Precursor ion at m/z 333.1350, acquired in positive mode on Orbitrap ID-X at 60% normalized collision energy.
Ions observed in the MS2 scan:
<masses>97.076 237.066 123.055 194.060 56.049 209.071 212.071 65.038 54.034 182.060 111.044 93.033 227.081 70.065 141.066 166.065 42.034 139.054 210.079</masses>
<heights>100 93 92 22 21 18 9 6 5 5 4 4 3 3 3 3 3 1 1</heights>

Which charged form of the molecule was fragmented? [M+H]+. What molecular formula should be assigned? C19H16N4O2. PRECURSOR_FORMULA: C19H17N4O2+. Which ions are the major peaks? 237.066 C14H9N2O2+; 209.071 C13H9N2O+; 194.060 C13H8NO+; 123.055 C6H7N2O+; 97.076 C5H9N2+. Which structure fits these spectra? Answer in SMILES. Cc1cc(C(=O)Nc2cccc(-c3nc4ccccc4o3)c2)n(C)n1.
